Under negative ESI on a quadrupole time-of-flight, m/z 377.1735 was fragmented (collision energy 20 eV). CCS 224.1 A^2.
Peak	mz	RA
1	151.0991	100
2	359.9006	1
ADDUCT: [M-H]-
FORMULA: C20H22N6O2
PRECURSOR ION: C20H21N6O2-
FRAGMENTS: 151.0991 C7H11N4-
GROUPS: urea, benzene ring, pyridine, piperidine
NAME: N-[6-(4-methylphenoxy)pyridin-3-yl]-4-(4H-1,2,4-triazol-3-yl)piperidine-1-carboxamide
SMILES: Cc1ccc(Oc2ccc(NC(=O)N3CCC(c4nnc[nH]4)CC3)cn2)cc1
